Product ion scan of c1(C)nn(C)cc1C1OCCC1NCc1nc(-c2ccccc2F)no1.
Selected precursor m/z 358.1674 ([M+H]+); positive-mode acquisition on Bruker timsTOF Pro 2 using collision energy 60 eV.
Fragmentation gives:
[68.0498,7%] = C4H6N+
[94.0654,13%] = C6H8N+
[97.0765,10%] = C5H9N2+
[106.0652,7%] = C7H8N+
[109.0762,100%] = C6H9N2+
[119.0604,6%] = C7H7N2+
[121.0758,7%] = C7H9N2+
[123.0920,17%] = C7H11N2+
[133.0759,8%] = C8H9N2+
[135.0919,9%] = C8H11N2+
[147.0922,9%] = C9H11N2+
[148.0884,13%]
Collision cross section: 173.5
